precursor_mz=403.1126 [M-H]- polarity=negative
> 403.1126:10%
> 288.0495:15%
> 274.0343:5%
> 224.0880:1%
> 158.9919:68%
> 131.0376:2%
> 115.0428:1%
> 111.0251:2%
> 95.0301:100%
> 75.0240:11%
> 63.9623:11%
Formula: C20H21FN2O4S
Fragments: 288.0495 C15H11FNO2S-; 158.9919 C6H4FO2S-; 95.0301 C6H4F-
Smiles: COCCCNC(=O)Cn1cc(S(=O)(=O)c2ccc(F)cc2)c2ccccc21
Instrument: Orbitrap ID-X, MSn scans merged into one pseudo-MS2
Collision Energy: merged NCE 20/30/40/60
